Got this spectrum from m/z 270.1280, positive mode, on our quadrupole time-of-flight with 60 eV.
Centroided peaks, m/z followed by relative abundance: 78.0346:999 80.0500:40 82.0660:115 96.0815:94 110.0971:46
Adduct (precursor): [M+H]+
Give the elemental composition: C12H19N3O2S
Fragmentation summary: 96.0815 C6H10N+, 82.0660 C5H8N+, 78.0346 C5H4N+
Rings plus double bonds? 5
Proposed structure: CC(N)C1CCCN(S(=O)(=O)c2cccnc2)C1
Structure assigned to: 1-[1-(pyridine-3-sulfonyl)piperidin-3-yl]ethan-1-amine
